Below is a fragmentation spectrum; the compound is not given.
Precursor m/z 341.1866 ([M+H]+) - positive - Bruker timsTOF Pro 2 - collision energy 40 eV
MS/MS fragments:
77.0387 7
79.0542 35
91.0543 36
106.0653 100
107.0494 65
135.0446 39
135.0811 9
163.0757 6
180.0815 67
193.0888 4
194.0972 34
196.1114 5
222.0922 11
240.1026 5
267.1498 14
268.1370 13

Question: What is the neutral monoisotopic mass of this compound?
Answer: 340.1787
Question: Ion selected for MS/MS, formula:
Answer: C20H25N2O3+
Question: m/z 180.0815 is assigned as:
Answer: C13H10N+
Question: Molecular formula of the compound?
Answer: C20H24N2O3
Question: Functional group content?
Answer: ester; amide; aniline nitrogen; benzene ring
Question: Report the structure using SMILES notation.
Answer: CCOC(=O)C(Nc1ccc(CC(=O)N(C)C)cc1)c1ccccc1
